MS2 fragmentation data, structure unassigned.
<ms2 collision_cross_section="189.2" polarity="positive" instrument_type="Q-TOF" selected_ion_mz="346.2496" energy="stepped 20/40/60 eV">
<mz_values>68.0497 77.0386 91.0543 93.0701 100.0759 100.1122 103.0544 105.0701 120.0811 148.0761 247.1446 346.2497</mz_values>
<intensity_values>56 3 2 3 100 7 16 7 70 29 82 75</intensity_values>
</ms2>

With [M+H]+ as the ion type, we get M = 346.2496 - 1.0073 = 345.2423.
Formula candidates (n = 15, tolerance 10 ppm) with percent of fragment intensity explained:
C20H31N3O2 +2.0 ppm, 100%
C13H28FN9O +6.5 ppm, 66%
C25H31N -9.6 ppm, 44%
C16H27N9 +9.8 ppm, 44%
The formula C20H31N3O2 best accounts for the observed fragments, at +2.0 ppm and RDBE 7.
My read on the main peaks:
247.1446 C14H19N2O2+, loss of C6H13N
148.0761 C9H10NO+, loss of C11H22N2O
120.0811 C8H10N+, loss of C12H22N2O2
103.0544 C8H7+, loss of C12H25N3O2
100.1122 C6H14N+, loss of C14H18N2O2
100.0759 C5H10NO+, loss of C15H22N2O
68.0497 C4H6N+, loss of C16H26N2O2
Structural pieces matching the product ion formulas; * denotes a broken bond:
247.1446 *C(CNC(=O)C1CC(OC)CN1)c1ccccc1
148.0761 *C(=O)NCC(*)c1ccccc1
120.0811 *NCC(*)c1ccccc1
103.0544 *CC(*)c1ccccc1
Best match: COC1CNC(C(=O)NCC(c2ccccc2)N2CCC(C)CC2)C1 [C20H31N3O2]
